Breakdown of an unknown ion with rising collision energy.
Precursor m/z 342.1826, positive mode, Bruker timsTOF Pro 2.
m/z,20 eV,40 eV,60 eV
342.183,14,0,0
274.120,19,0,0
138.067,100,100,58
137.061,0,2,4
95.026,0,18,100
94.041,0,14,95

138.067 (C6H8N3O+) dominates at low energy and 95.026 (C4H3N2O+) at high energy.
ADDUCT: [M+H]+
FORMULA: C19H23N3O3
SMILES: COc1ccc2c(c1)OCCN(C(=O)c1ccnn1C1CCCC1)C2
